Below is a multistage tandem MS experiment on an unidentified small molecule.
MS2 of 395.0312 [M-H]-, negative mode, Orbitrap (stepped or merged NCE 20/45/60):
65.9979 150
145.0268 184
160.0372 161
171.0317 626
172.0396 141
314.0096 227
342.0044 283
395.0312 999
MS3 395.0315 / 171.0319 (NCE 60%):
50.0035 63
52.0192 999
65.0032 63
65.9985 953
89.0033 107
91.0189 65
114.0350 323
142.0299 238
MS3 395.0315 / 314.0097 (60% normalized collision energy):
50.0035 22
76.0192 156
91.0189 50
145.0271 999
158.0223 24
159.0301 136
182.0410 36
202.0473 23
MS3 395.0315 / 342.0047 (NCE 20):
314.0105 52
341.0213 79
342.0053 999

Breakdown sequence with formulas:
C17H10F3N2O4S-, minus C7H5F3NO2S gives C10H5NO2-
C17H10F3N2O4S-, minus FH4NO gives C17H6F2NO3S-
Which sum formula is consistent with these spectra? C17H11F3N2O4S
Resolved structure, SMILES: c1cc2c(cc1S(=O)(=O)Nc1cccc(C(F)(F)F)c1)-c1oncc1CO2
